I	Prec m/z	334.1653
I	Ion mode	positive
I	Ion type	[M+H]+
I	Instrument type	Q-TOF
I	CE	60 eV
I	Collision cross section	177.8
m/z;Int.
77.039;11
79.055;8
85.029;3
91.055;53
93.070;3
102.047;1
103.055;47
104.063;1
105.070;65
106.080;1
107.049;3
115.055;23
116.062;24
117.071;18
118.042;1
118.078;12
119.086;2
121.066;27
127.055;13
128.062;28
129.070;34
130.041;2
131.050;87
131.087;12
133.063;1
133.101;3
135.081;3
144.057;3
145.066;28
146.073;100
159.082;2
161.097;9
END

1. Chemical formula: C18H23NO5
2. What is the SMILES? OC(=O)CC1CN(C(=O)C2(c3ccc(C)c(OC)c3)CC2)CCO1
